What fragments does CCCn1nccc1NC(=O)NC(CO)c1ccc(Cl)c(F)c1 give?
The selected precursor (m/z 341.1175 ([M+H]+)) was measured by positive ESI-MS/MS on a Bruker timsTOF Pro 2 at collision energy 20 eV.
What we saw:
341.118	31	C15H19ClFN4O2+
152.083	100
126.103	20	C6H12N3+
110.036	6
84.057	3	C3H6N3+
CCS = 178.5
